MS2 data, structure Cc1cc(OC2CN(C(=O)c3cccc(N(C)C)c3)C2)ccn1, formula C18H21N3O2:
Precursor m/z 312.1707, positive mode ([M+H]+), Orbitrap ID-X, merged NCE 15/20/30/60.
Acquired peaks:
TALL, above 30% of base peak | 148.075
MEDIUM, 5-30% | 120.080,203.118,257.128,312.170
SHORT, below 5% | 42.034,79.054
